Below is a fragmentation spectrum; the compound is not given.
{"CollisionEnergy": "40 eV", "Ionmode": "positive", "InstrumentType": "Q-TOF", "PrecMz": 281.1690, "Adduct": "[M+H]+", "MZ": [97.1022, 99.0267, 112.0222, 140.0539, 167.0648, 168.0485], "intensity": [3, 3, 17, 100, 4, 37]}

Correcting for [M+H]+, the parent compound comes out at 281.1690 - 1.0073 = 280.1617 Da.
There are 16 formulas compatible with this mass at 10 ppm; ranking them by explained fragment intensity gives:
C15H24N2OS +2.8 ppm, 100%
C8H21FN8S +8.3 ppm, 75%
C12H22F2N2O3 +6.7 ppm, 25%
Note: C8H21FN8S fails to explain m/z 168.0485, but C15H24N2OS accounts for it as C8H10NOS+.
Of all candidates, C15H24N2OS explains the product ions best (+2.8 ppm, RDBE 5).
Peak-by-peak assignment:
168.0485 C8H10NOS+, loss of C7H15N
167.0648 C8H11N2S+, loss of C7H14O
140.0539 C7H10NS+, loss of C8H15NO
112.0222 C5H6NS+, loss of C10H19NO
97.1022 C7H13+, loss of C8H12N2OS
Cleaved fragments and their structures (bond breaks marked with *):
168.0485 *C(=O)CCCc1csc(C)n1
140.0539 *CCCc1csc(C)n1
112.0222 *Cc1csc(C)n1
97.1022 *C1CCCC1(C)C
The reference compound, N(C(=O)CCCc1csc(C)n1)C1CCCC1(C)C, has the formula C15H24N2OS.
